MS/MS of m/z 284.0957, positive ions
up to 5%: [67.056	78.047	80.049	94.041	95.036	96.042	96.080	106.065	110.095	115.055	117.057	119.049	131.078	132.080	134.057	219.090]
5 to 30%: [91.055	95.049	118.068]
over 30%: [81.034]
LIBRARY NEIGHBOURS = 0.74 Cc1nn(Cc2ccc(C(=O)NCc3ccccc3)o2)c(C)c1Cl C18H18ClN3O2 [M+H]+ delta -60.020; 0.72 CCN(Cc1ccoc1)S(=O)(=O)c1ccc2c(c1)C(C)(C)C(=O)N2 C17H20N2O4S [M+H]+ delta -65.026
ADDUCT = [M+H-CH3OH]+
FORMULA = C14H21NO5S
FRAGMENTS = 132.080 C9H10N+, 118.068 C5H12NS+, 110.095 C7H12N+, 95.049 C6H7O+, 94.041 C6H6O+, 81.034 C5H5O+, 80.049 C5H6N+, 67.056 C5H7+
SMILES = COCc1ccc(C(=O)N2CCC(C)(C)S(=O)(=O)CC2)o1
NAME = 4-[5-(methoxymethyl)furan-2-carbonyl]-7,7-dimethyl-1lambda6,4-thiazepane-1,1-dione
INSTRUMENT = Bruker timsTOF Pro 2
COLLISION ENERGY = 60 eV
CCS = 171.8
